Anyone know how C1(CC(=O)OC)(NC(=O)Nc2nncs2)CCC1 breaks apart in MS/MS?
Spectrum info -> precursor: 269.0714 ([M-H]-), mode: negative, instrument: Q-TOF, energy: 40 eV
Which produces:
'66.0113' '21'
'72.9869' '55'
'84.0201' '139'
'99.9978' '999'
'135.0549' '29'
'143.0022' '21'
Collision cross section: 224.0
